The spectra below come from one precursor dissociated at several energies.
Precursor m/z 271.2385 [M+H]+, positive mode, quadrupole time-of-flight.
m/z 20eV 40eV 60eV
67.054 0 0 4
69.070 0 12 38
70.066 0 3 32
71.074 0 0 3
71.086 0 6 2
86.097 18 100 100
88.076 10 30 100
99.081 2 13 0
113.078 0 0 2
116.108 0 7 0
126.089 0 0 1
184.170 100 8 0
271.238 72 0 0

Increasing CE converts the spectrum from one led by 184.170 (C11H22NO+) to one led by 88.076 (C4H10NO+).
{"fragments": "184.170 C11H22NO+; 99.081 C6H11O+; 88.076 C4H10NO+; 86.097 C5H12N+; 70.066 C4H8N+; 69.070 C5H9+", "formula": "C15H30N2O2", "smiles": "CCC(C)(CNC(=O)CC(C)(C)C)N1CCOCC1"}
